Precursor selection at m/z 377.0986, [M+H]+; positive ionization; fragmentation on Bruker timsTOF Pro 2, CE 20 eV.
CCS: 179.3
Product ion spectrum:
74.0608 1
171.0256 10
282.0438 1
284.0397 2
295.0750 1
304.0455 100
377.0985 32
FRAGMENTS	304.0455 C12H12F2NO4S+, 171.0256 C8H5F2O2+
FORMULA	C15H18F2N2O5S
GROUPS	amide, sulfone, tertiary amine, benzene ring
NAME	2-{4-[(2,2-difluoro-1,3-dioxaindan-4-yl)methyl]-1,1-dioxo-1lambda6-thiomorpholin-3-yl}-N-methylacetamide
SMILES	c1cc(CN2CCS(=O)(=O)CC2CC(=O)NC)c2c(c1)OC(F)(F)O2
